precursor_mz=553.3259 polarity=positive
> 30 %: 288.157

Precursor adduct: [2M+Na]+. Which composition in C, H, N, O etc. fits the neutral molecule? C15H23NO3. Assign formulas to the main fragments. 288.157 C15H23NNaO3+. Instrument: Bruker timsTOF Pro 2. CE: stepped 20/40/60 eV. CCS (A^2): 237.9.
